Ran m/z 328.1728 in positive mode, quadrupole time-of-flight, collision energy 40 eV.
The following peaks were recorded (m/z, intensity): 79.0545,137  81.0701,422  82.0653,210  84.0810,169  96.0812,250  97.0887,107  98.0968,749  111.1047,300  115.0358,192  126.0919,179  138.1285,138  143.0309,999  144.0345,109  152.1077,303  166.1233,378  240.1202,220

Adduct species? [M+H]+
What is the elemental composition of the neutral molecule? C17H23F2NO3
Detected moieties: amide, alcohol, benzene ring, aryl fluoride
Give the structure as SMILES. CC(O)CC1CCCCCN1C(=O)COc1ccc(F)cc1F
What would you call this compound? 2-(2,4-difluorophenoxy)-1-[2-(2-hydroxypropyl)azepan-1-yl]ethan-1-one
